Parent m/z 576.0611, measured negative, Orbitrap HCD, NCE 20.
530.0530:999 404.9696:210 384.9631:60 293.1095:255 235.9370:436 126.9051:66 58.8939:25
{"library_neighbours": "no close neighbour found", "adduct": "[M+HCOO]-", "neutral_mass": "531.0631", "formula": "C21H21F3IN3O2", "fragments": "235.9370 C6H4FIN-, 126.9051 I-", "diagnostic_ions": "126.9051 = iodide", "rdbe": "11", "smiles": "O=C(c1ccc(F)c(F)c1Nc1ccc(I)cc1F)N1CC(O)(C2CCCCN2)C1", "name": "Cobimetinib"}
